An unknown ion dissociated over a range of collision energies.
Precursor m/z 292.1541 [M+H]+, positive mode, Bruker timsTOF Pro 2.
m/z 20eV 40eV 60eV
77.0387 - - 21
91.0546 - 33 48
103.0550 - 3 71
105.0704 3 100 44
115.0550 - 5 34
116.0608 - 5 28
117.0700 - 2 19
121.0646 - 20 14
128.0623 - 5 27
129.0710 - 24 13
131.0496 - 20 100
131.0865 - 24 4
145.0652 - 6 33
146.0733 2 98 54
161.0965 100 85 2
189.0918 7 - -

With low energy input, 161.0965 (C11H13O+) is the prominent product ion; with high energy input, 131.0496 (C9H7O+) is.
Interpreted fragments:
161.0965 C11H13O+; 146.0733 C10H10O+; 145.0652 C10H9O+; 131.0865 C10H11+; 131.0496 C9H7O+; 129.0710 C10H9+; 128.0623 C10H8+; 121.0646 C8H9O+
MolecularFormula:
C16H21NO4
Tentative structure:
O=C(O)C(C)N(C)C(=O)C1(c2ccc(C)c(OC)c2)CC1
